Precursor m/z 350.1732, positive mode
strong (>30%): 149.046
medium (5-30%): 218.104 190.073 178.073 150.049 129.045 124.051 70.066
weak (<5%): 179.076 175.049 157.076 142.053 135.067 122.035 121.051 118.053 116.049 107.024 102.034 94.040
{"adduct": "[M+H]+", "candidate_formulas": "C15H28NO6P (+1.4 ppm), C18H19N7O (+2.3 ppm), C10H23F4N7S (-3.6 ppm), C9H26Cl2FN9 (-3.7 ppm); 49 CHNOPSFCl formulas within 10 ppm", "formula": "C18H19N7O", "precursor_ion": "C18H20N7O+", "diagnostic_ions": "70.066 = pyrrolinium (proline/pyrrolidine immonium)", "smiles": "O=c1[nH]c(N2CCC(N(C)c3cccc(C#N)c3)C2)nc2c1cnn2C", "instrument": "Bruker timsTOF Pro 2", "collision_energy": "60 eV", "ccs": "176.2"}
